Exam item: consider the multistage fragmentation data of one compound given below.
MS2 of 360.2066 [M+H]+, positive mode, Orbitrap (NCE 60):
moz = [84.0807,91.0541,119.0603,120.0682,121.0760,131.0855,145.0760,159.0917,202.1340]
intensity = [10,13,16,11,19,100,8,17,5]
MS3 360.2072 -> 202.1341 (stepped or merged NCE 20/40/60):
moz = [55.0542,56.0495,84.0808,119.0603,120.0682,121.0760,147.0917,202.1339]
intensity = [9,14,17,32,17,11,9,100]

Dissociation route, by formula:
C23H26N3O+ -(C11H10O)-> C12H16N3+
1. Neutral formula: C23H25N3O
2. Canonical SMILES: c1cccc2c1CCCC2C(=O)N1CCC(c2c[nH]c3ncccc23)CC1
